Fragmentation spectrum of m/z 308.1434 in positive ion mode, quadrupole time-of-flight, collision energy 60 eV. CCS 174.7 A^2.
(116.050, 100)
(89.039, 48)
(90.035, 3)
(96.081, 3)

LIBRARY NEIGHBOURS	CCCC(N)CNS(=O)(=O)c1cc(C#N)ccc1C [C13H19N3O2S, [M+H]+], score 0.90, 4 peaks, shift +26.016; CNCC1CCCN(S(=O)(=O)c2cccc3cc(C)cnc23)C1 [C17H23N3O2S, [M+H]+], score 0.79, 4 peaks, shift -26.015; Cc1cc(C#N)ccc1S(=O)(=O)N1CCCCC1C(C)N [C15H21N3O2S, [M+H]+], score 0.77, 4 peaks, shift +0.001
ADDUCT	[M+H]+
FORMULA	C15H21N3O2S
FRAGMENTS	116.050 C8H6N+; 89.039 C7H5+
SMILES	CC(N)C1CCCN(S(=O)(=O)Cc2cccc(C#N)c2)C1
NAME	3-({[3-(1-aminoethyl)piperidin-1-yl]sulfonyl}methyl)benzonitrile
